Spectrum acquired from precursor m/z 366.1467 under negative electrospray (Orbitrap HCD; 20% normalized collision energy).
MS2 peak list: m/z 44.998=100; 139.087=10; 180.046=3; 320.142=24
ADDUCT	[M+HCOO]-
FORMULA	C16H20FN3O3
FRAGMENTS	320.142 C16H19FN3O3-, 139.087 C7H11N2O-
SMILES	COc1cc(F)cc(CNC(=O)N2CCN(C3CC3)C(=O)C2)c1
NAME	4-cyclopropyl-N-[(3-fluoro-5-methoxyphenyl)methyl]-3-oxopiperazine-1-carboxamide
